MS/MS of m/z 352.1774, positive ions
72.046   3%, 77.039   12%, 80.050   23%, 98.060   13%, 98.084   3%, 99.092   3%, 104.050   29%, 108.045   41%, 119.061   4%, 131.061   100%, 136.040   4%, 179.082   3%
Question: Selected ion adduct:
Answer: [M+H]+
Question: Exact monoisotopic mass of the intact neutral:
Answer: 351.1695
Question: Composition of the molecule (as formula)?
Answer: C19H21N5O2
Question: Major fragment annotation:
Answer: 131.061 C8H7N2+; 108.045 C6H6NO+; 80.050 C5H6N+
Question: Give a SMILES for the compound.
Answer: O=C(c1cc(C2CC2)no1)N1CCN(Cc2nc3ccccc3[nH]2)CC1
Question: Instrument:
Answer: Bruker timsTOF Pro 2
Question: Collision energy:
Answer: 60 eV
Question: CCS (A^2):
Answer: 187.2
